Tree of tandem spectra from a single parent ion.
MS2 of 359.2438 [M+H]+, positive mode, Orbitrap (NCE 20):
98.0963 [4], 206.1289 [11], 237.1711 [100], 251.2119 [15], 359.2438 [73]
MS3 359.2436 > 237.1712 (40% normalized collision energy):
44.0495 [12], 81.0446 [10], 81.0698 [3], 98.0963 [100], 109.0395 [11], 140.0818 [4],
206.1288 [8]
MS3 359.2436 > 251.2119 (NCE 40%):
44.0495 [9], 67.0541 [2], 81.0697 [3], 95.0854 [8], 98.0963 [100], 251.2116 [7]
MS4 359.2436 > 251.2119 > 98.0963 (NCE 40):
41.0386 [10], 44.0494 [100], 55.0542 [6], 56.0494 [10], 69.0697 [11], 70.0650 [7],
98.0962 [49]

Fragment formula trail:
C20H31N4O2+ -(C8H10O)-> C12H21N4O+
C20H31N4O2+ -(C5H4N2O)-> C15H27N2O+ -(C9H15NO)-> C6H12N+
{"formula": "C20H30N4O2", "smiles": "C1CN(C(=O)Cc2ccn[nH]2)CCCC1N(C)C(=O)C1CC2(CCC2)C1"}
